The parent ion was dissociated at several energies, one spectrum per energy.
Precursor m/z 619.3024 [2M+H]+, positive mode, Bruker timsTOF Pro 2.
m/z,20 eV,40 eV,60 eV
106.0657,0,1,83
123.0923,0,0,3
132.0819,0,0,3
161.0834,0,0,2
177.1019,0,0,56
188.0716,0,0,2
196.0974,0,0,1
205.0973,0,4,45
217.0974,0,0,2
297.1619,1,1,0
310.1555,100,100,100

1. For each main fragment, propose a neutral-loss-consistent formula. 310.1555 C18H20N3O2+, 205.0973 C11H13N2O2+, 177.1019 C10H13N2O+, 106.0657 C7H8N+
2. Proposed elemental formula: C18H19N3O2
3. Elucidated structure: Cc1ccc(CNC(=O)C2CC(=O)N(c3ccccc3)C2)cn1
